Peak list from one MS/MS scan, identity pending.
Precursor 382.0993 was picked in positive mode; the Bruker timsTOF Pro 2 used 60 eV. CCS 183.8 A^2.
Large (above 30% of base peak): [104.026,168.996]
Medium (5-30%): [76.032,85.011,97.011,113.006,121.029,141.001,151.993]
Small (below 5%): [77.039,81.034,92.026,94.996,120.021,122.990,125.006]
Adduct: [M+H]+
Formula: C17H20ClN3O3S
Smiles: CCCS(=O)(=O)c1ccccc1C(=O)N1CCC(n2cc(Cl)cn2)C1
Name: 4-chloro-1-{1-[2-(propane-1-sulfonyl)benzoyl]pyrrolidin-3-yl}-1H-pyrazole
